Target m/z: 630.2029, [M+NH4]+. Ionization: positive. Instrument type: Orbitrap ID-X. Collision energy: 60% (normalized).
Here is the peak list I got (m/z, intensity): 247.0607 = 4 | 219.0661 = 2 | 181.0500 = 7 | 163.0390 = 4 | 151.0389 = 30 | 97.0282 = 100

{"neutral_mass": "612.1690", "candidate_formulas": "C27H32O16 (+0.1 ppm), C26H27ClFN10O3P (+2.1 ppm), C30H36ClF2O5PS (+2.1 ppm), C22H27Cl2F5N10O (+4.0 ppm); 483 CHNOPSFCl formulas within 5 ppm", "formula": "C27H32O16", "fragments": "181.0500 C9H9O4+; 151.0389 C8H7O3+; 97.0282 C5H5O2+", "class": "Tannins / Hydrolyzable tannins", "smiles": "COc1cc(C(=O)OCC2(O)COC(OC3C(Oc4ccc(C(=O)O)cc4OC)OC(CO)C(O)C3O)C2O)ccc1O"}
